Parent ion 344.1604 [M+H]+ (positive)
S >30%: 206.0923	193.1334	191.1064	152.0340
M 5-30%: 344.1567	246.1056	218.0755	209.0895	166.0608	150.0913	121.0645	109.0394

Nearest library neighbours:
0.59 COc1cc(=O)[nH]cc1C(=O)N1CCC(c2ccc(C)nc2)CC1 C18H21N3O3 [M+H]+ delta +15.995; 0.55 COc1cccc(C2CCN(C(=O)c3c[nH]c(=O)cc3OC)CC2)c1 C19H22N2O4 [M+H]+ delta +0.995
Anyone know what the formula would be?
C18H21N3O4
Which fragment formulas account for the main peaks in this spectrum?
206.0923 C10H12N3O2+; 193.1334 C11H17N2O+; 152.0340 C7H6NO3+; 150.0913 C9H12NO+; 109.0394 C5H5N2O+
Elucidated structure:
COc1cccc(N2CCN(C(=O)c3c[nH]c(=O)cc3OC)CC2)c1
Instrument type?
Orbitrap ID-X
Collision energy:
NCE 20/30/60 merged
